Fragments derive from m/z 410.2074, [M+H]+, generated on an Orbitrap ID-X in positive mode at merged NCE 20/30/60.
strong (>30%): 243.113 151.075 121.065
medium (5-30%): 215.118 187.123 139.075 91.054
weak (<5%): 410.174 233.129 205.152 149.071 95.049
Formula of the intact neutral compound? C23H27N3O4
Which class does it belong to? Organic acids and derivatives > Carboxylic acids and derivatives > Amino acids, peptides, and analogues
Annotation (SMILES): COc1ccc(CNC(=O)c2ccc3c(c2)N(C)C(=O)C2CCCCN32)c(OC)c1
What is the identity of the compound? N-[(2,4-DIMETHOXYPHENYL)METHYL]-5-METHYL-6-OXO-5H,6H,6AH,7H,8H,9H,10H-PYRIDO[1,2-A]QUINOXALINE-3-CARBOXAMIDE
